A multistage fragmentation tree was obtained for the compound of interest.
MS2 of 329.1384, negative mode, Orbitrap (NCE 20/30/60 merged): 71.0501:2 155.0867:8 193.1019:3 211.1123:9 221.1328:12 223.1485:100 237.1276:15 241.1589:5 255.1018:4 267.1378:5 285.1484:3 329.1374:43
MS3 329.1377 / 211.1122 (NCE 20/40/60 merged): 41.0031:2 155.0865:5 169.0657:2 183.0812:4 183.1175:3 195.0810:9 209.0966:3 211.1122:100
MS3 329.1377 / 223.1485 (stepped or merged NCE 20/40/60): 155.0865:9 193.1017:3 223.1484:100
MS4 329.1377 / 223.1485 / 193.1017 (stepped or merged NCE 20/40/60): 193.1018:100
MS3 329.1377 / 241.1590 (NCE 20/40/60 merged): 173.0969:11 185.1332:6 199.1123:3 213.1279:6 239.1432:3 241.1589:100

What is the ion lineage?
C19H21O5-, minus C4H6O4 gives C15H15O-
C19H21O5-, minus C2H2O5 gives C17H19-, minus C2H6 gives C15H13-
C19H21O5-, minus C2O4 gives C17H21O-
Adduct: [M-H]-
Formula: C19H22O5
Class: Lipids and lipid-like molecules > Prenol lipids > Diterpenoids
Np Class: Terpenoids > Diterpenoids > Gibberellins
Smiles: C=C1CC23CC1CCC2C12C=CC(O)C(C)(C(=O)O1)C2C3C(=O)O
Name: Gibberellin A7
Reported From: Fusarium fujikuroi, Pseudotsuga menziesii
